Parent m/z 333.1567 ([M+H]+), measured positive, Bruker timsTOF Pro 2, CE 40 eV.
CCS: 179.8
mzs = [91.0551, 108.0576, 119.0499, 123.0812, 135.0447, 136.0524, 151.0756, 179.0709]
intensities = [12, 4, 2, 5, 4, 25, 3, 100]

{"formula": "C16H20N4O4", "smiles": "COc1ccc(C(=O)NC2CCOC2c2ncn[nH]2)c(C)c1OC"}
